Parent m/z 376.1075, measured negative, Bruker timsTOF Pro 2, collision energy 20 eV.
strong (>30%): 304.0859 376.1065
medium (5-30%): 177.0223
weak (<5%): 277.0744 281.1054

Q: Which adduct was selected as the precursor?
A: [M-H]-
Q: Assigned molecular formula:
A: C18H20ClN3O4
Q: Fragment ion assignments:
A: 304.0859 C15H15ClN3O2-, 177.0223 C9H6ClN2-
Q: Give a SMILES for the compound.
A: O=C(O)CCN(C(=O)c1cnn(-c2ccc(Cl)cc2)c1)C1CCOCC1
